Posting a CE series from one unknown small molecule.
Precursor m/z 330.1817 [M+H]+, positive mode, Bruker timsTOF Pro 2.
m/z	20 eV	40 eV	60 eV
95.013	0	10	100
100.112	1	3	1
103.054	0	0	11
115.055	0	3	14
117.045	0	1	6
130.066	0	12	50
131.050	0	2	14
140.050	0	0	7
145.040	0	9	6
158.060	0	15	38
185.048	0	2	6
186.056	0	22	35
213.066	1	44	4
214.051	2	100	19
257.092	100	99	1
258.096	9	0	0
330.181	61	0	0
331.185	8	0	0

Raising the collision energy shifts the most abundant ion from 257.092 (C14H13N2O3+) to 95.013 (C5H3O2+).
Question: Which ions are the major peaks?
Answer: 257.092 C14H13N2O3+; 214.051 C12H8NO3+; 213.066 C12H9N2O2+; 186.056 C11H8NO2+; 158.060 C10H8NO+; 131.050 C9H7O+; 130.066 C9H8N+; 95.013 C5H3O2+
Question: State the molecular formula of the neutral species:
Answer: C18H23N3O3
Question: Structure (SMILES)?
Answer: CCN(CC)CCNC(=O)c1cccc(NC(=O)c2ccco2)c1
